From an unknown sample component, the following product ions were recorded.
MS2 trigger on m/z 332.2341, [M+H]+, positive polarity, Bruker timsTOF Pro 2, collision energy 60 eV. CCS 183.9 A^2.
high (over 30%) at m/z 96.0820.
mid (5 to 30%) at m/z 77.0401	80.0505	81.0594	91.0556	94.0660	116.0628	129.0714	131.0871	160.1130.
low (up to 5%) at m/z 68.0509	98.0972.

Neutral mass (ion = [M+H]+): 332.2341 - 1.0073 = 331.2268 Da.
Elemental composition C19H29N3O2 (+2.6 ppm, RDBE 7), picked from 14 formulas within 10 ppm.
Fragment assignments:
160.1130 C11H14N+, loss of C8H16N2O2
131.0871 C10H11+, loss of C9H19N3O2
96.0820 C6H10N+, loss of C13H20N2O2
94.0660 C6H8N+, loss of C13H22N2O2
91.0556 C7H7+, loss of C12H23N3O2; benzyl/tropylium
81.0594 C5H7N+, loss of C14H23N2O2
80.0505 C5H6N+, loss of C14H24N2O2
Each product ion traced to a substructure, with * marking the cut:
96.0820 *CCC1(*)CCNC1
94.0660 *CCC1(*)CCNC1
91.0556 *C(*)c1ccccc1
81.0594 *CC1(*)CCNC1
The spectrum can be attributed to 1-[(3R,4R)-1-[3-(2-methoxyethyl)pyrrolidine-3-carbonyl]-4-phenylpyrrolidin-3-yl]methanamine, C19H29N3O2, c1ccc(C2CN(C(=O)C3(CCOC)CCNC3)CC2CN)cc1.
